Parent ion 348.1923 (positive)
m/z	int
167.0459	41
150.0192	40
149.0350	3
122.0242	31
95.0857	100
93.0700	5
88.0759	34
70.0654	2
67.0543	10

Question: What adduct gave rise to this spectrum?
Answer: [M+H]+
Question: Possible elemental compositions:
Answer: C18H31ClFNS (+0.1 ppm), C11H25N9O2S (-0.5 ppm), C18H25N3O4 (+1.5 ppm), C16H30NO5P (-3.3 ppm), C16H24F3N3O2 (+8.5 ppm); 35 CHNOPSFCl formulas within 10 ppm
Question: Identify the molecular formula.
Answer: C18H25N3O4
Question: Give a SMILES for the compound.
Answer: CC(NC(=O)c1ccc(C(=O)O)cn1)C1(N2CCOCC2)CCCC1
Question: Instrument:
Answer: Bruker timsTOF Pro 2
Question: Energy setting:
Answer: 40 eV
Question: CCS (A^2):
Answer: 183.6
